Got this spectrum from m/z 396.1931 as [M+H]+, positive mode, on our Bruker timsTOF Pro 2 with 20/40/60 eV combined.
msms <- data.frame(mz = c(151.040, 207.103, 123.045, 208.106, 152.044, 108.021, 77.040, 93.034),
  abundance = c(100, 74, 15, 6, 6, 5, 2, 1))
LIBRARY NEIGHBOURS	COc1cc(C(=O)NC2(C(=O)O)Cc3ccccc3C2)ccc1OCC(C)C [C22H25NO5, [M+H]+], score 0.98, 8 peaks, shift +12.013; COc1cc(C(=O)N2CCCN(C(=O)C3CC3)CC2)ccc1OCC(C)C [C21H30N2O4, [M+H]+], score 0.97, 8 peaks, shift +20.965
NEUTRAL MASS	395.1845
FORMULA	C22H25N3O4
PRECURSOR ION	C22H26N3O4+
FRAGMENTS	207.103 C12H15O3+; 151.040 C8H7O3+; 123.045 C7H7O2+
SMILES	COc1cc(C(=O)NCc2noc(-c3ccccc3C)n2)ccc1OCC(C)C
